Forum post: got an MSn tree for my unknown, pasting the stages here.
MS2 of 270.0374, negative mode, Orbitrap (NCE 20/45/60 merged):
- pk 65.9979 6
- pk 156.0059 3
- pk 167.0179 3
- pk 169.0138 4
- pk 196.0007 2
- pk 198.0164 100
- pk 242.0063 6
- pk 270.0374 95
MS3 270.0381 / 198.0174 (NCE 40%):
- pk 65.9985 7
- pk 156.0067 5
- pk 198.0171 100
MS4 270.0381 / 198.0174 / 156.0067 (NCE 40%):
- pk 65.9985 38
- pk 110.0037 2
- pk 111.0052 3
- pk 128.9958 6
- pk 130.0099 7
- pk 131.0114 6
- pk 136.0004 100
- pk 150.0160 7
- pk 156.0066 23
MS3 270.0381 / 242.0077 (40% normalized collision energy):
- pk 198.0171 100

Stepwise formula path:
C12H7F3NO3-, minus C3H4O2 gives C9H3F3NO-, minus C2H2O gives C7HF3N-
C12H7F3NO3-, minus C2H4 gives C10H3F3NO3-
1. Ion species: [M-H]-
2. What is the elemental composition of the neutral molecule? C12H8F3NO3
3. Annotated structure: c1(F)c(F)c(F)cc2c(=O)c(C(=O)OCC)c[nH]c12
4. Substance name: ethyl 6,7,8-trifluoro-4-hydroxyquinoline-3-carboxylate
